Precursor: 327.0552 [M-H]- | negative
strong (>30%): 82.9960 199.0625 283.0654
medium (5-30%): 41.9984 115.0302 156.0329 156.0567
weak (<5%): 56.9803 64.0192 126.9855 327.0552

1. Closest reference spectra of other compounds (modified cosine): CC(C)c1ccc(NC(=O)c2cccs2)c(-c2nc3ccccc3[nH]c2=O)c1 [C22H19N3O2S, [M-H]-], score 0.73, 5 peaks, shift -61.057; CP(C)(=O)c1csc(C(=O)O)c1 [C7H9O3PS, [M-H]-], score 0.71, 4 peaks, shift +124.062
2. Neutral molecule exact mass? 328.0630
3. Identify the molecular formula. C15H12N4O3S
4. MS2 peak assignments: 283.0654 C14H11N4OS-; 199.0625 C10H7N4O-; 82.9960 C4H3S-
5. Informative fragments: 41.9984 = cyanate
6. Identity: 5-{[3-(5-methyl-1H-1,2,4-triazol-3-yl)phenyl]carbamoyl}thiophene-2-carboxylic acid
7. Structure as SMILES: c1(-c2n[nH]c(C)n2)cccc(NC(=O)c2ccc(C(=O)O)s2)c1
8. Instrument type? Orbitrap ID-X, MSn scans merged into one pseudo-MS2
9. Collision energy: stepped or merged NCE 15/20/40/60
